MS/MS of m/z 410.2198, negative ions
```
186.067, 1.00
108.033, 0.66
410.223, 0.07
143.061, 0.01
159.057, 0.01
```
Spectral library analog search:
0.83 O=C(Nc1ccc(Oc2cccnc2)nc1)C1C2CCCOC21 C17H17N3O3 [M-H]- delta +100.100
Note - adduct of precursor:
[M-H]-
Molecular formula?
C22H29N5O3
Which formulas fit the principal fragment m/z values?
186.067 C10H8N3O-; 108.033 C5H4N2O-
Groups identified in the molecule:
amide, urea, pyridine, piperidine
Output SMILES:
CCC(CC)C(=O)N1CCC(NC(=O)Nc2ccc(Oc3cccnc3)nc2)CC1
Instrument:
Orbitrap ID-X
Energy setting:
merged NCE 20/30/60
